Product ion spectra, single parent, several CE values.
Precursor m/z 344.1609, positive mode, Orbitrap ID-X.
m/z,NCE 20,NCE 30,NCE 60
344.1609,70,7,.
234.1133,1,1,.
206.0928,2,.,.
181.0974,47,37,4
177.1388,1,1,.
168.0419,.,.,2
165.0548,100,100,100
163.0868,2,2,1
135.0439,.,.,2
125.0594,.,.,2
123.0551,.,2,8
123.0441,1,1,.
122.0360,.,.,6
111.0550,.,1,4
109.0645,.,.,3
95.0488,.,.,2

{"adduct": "[M+H]+", "fragments": "165.0548 C9H9O3+", "formula": "C18H21N3O4", "smiles": "C1C(Cn2nc(C)ccc2=O)CN1C(=O)c1ccc(OC)cc1OC"}
